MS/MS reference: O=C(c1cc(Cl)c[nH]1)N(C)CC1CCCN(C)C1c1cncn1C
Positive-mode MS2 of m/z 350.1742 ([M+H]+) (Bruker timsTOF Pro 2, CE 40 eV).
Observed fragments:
- dominant (over 30%): 95.061 110.097 192.150
- intermediate (5 to 30%): 83.061 135.092 149.108 161.107 180.150
- minor (up to 5%): 94.066 96.082 108.082 120.081 123.093 127.991 133.076 223.193
CCS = 183.6
